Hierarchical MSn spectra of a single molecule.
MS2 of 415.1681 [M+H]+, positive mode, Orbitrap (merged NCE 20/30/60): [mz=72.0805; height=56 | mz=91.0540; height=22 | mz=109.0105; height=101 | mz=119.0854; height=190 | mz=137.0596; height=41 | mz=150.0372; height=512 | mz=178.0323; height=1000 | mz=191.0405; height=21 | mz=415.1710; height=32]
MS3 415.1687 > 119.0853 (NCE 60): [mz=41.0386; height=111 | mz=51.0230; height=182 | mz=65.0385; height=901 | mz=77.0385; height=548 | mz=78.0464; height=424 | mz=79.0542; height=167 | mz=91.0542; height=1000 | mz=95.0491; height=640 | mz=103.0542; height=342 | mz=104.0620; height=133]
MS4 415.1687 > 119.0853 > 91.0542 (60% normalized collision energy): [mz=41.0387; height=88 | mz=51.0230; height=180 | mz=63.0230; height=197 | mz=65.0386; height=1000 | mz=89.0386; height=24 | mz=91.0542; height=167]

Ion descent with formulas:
C22H27N2O4S+ -(C13H16N2O4S)-> C9H11+ -(C2H4)-> C7H7+
Which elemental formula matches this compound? C22H26N2O4S. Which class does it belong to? Benzothiazepines. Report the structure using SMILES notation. COc1ccc(C2Sc3ccccc3N(CCN(C)C)C(=O)C2OC(C)=O)cc1. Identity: diltiazem.
